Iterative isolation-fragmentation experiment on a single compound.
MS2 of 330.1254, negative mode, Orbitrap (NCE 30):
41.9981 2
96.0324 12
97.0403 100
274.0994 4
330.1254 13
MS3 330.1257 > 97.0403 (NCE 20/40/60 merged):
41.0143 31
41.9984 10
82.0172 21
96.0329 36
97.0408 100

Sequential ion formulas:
C17H17FN3O3- -(C13H12FNO2)-> C4H5N2O-
Q: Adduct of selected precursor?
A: [M-H]-
Q: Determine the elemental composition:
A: C17H18FN3O3
Q: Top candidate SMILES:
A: Cc1cc(NC(=O)C2CCN(C(=O)c3ccccc3F)CC2)no1
